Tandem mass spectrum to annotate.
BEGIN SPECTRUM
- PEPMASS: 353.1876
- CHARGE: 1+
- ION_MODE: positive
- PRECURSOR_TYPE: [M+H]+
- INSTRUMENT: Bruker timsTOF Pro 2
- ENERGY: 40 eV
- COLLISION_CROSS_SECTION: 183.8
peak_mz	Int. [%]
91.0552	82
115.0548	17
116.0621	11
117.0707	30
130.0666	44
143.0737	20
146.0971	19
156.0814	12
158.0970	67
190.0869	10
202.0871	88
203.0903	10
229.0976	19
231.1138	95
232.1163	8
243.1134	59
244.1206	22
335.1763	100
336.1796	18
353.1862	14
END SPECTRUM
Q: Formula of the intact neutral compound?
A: C21H24N2O3
Q: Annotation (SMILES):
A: O=C1OCCN1c1cccc2c1CCN(CC(O)Cc1ccccc1)C2
Q: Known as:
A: 3-[2-(2-hydroxy-3-phenylpropyl)-1,2,3,4-tetrahydroisoquinolin-5-yl]-1,3-oxazolidin-2-one
